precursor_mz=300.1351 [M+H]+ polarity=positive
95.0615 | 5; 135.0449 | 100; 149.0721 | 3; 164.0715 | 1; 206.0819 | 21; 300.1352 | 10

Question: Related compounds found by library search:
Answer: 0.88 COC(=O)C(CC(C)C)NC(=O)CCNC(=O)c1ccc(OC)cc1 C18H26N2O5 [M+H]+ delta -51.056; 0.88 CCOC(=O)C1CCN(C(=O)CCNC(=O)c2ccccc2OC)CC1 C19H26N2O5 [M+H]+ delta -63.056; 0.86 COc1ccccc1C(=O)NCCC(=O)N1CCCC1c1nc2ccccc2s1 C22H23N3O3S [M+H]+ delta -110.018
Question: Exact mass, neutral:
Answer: 299.1270
Question: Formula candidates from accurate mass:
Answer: C9H17N9OS (+0.5 ppm), C13H18FN3O4 (-1.0 ppm), C8H19ClFN7O2 (+1.8 ppm), C16H17N3O3 (+2.8 ppm), C14H14FN7 (-5.5 ppm); 30 CHNOPSFCl formulas within 10 ppm
Question: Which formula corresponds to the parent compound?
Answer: C16H17N3O3
Question: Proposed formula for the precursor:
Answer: C16H18N3O3+
Question: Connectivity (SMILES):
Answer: COc1ccc(C(=O)NCCC(=O)Nc2cccnc2)cc1
Question: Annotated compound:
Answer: 3-[(4-methoxyphenyl)formamido]-N-(pyridin-3-yl)propanamide
Question: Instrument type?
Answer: Bruker timsTOF Pro 2
Question: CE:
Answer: 20 eV
Question: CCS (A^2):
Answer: 177.3
